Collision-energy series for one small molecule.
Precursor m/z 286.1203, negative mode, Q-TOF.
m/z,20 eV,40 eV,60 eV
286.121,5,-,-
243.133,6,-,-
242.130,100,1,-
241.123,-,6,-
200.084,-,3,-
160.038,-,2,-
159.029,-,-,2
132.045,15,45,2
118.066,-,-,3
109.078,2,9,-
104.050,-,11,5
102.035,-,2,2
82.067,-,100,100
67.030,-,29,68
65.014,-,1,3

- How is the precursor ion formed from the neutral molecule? [M-H]-
- Which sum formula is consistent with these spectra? C15H17N3O3
- Proposed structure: CCCn1nccc1C(=O)Nc1ccc(CC(=O)O)cc1
